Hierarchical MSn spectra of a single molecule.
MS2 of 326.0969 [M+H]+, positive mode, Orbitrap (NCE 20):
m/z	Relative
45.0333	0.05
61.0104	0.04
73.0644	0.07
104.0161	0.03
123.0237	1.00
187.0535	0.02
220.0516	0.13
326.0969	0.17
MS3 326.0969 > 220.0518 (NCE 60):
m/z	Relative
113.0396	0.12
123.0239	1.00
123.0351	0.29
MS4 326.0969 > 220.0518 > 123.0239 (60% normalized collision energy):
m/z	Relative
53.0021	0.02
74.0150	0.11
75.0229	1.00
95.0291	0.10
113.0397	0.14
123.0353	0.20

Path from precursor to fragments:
C14H17FN3O3S+ -(C4H10OS)-> C10H7FN3O2+ -(C3H3N3O)-> C7H4FO+
Anyone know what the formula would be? C14H16FN3O3S
Enter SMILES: CCOCCSc1nnc(CNC(=O)c2ccc(F)cc2)o1
